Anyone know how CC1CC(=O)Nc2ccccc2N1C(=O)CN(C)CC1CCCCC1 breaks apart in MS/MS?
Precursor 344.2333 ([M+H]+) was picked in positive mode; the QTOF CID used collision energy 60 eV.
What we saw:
(91.054 0.02) <C7H7+>; (92.051 0.03) <C6H6N+>; (93.058 0.14) <C6H7N+>; (94.066 0.04) <C6H8N+>; (97.102 0.42) <C7H13+>; (118.066 0.03) <C8H8N+>; (119.061 0.12) <C7H7N2+>; (131.061 0.05) <C8H7N2+>; (132.068 0.04) <C8H8N2+>; (133.077 0.02) <C8H9N2+>; (135.092 1.00) <C8H11N2+>; (140.144 0.39) <C9H18N+>; (145.078 0.04) <C9H9N2+>; (147.093 0.02) <C9H11N2+>; (149.072 0.02) <C8H9N2O+>; (157.077 0.06) <C10H9N2+>; (159.092 0.16) <C10H11N2+>
